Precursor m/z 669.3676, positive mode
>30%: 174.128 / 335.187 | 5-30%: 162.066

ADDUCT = [2M+H]+
FORMULA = C20H22N4O
PRECURSOR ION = C40H45N8O2+
SMILES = CC(Nc1cc(=O)n2ccccc2n1)c1cccc(N2CCCC2)c1
INSTRUMENT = Bruker timsTOF Pro 2
COLLISION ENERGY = 40 eV
CCS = 249.2
